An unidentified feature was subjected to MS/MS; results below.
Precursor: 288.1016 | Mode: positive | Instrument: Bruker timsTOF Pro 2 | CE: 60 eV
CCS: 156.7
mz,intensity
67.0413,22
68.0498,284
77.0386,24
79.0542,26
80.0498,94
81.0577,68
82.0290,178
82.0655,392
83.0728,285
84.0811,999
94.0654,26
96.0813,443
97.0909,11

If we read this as [M+H]+, the neutral should be 288.1016 - 1.0073 = 287.0943 Da.
Mass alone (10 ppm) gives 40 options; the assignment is C11H17N3O4S, error +1.2 ppm, RDBE 5.
The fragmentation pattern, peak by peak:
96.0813 C6H10N+, loss of C5H8N2O4S
84.0811 C5H10N+, loss of C6H8N2O4S; tetrahydropyridinium (piperidine type)
83.0728 C5H9N+, loss of C6H9N2O4S
82.0655 C5H8N+, loss of C6H10N2O4S
68.0498 C4H6N+, loss of C7H12N2O4S
Here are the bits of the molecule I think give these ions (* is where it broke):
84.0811 *C1CCCCN1*
83.0728 *C1CCCCN1*
82.0655 *C1CCCCN1*
Thus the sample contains N-methyl-1-[(1,2-oxazol-3-yl)methanesulfonyl]piperidine-2-carboxamide (C11H17N3O4S), drawn as CNC(=O)C1CCCCN1S(=O)(=O)Cc1ccon1.
